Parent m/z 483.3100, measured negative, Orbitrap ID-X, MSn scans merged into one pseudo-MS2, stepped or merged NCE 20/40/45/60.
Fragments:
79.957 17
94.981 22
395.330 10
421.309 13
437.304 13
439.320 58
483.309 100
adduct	[M-H]-
formula	C30H44O5
fragments	439.320 C29H43O3-; 437.304 C29H41O3-; 421.309 C29H41O2-
neutral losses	CO2 (carbon dioxide) to 439.320, CH2O2 (formic acid (or H2O + CO)) to 437.304
np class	Terpenoids > Triterpenoids
smiles	C=C(C)C1CCC2(C(=O)O)CCC3(C(=O)O)C(CCC4C5(C)CCC(=O)C(C)(C)C5CCC43C)C12
